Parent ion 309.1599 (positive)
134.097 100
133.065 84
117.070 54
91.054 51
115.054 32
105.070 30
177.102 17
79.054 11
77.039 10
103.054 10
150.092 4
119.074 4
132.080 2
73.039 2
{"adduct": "[M+H]+", "candidate_formulas": "C11H22ClFN6O (-0.5 ppm), C19H20N2O2 (+0.5 ppm), C12H20N8S (-1.8 ppm), C12H25N2O5P (+8.2 ppm), C14H26FO4P (-8.6 ppm); 28 CHNOPSFCl formulas within 10 ppm", "formula": "C19H20N2O2", "fragments": "177.102 C10H13N2O+, 134.097 C9H12N+, 133.065 C9H9O+, 117.070 C9H9+, 115.054 C9H7+, 105.070 C8H9+, 91.054 C7H7+, 79.054 C6H7+", "smiles": "O=C(NC1CC1c1ccccc1)NC1c2ccccc2CC1O", "name": "1-[(1R,2S)-2-hydroxy-2,3-dihydro-1H-inden-1-yl]-3-(2-phenylcyclopropyl)urea", "instrument": "Bruker timsTOF Pro 2", "collision_energy": "20/40/60 eV combined", "ccs": "170.0"}
